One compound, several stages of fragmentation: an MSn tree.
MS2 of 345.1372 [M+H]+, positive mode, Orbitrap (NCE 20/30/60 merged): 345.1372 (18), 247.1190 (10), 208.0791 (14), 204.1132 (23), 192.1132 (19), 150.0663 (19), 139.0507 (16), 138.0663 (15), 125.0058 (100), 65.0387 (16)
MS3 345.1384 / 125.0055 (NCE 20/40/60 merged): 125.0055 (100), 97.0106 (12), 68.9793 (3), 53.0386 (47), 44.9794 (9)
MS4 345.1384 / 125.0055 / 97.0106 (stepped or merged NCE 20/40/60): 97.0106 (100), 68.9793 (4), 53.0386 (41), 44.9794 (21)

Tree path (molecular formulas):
C17H21N4O2S+, minus C11H16N4O gives C6H5OS+, minus CO gives C5H5S+
{"formula": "C17H20N4O2S", "smiles": "Cc1ccc(C(=O)NC(C)C2CN(C(=O)c3ccc(C)s3)C2)nn1"}
